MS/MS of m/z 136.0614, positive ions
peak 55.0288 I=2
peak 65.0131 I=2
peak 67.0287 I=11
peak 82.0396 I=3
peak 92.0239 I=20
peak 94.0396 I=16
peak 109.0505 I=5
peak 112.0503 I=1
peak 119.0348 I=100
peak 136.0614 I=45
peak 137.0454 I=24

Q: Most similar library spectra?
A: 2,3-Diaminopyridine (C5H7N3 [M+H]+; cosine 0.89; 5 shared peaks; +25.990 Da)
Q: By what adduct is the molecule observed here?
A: [M+H]+
Q: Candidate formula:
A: C5H5N5
Q: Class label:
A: Imidazopyrimidines / Purines and purine derivatives
Q: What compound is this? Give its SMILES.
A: Nc1ncnc2nc[nH]c12
Q: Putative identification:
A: adenine
Q: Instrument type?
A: Orbitrap ID-X
Q: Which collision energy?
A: 45% (normalized)
